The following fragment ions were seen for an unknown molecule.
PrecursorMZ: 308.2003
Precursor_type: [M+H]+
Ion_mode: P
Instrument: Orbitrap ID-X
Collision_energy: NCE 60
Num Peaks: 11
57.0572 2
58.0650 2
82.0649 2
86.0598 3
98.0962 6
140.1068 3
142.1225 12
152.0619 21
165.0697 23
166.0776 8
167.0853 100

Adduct [M+H]+ -> M = 308.2003 - 1.0073 = 307.1930 Da
My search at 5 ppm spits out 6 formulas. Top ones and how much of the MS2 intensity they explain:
C13H29N3O3S +0.2 ppm, 16%
C11H23F2N7O -0.6 ppm, 71%
C21H25NO -1.9 ppm, 100%
C14H22FN7 +3.1 ppm, 22%
Looks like C21H25NO is the answer: fragments fit, -1.9 ppm, RDBE 10.
Key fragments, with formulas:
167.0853 C13H11+, loss of C8H15NO
166.0776 C13H10+, loss of C8H16NO
165.0697 C13H9+, loss of C8H17NO
142.1225 C8H16NO+, loss of C13H10
98.0962 C6H12N+, loss of C15H14O
Our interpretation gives benztropine (C21H25NO): CN1C2CCC1CC(OC(c1ccccc1)c1ccccc1)C2
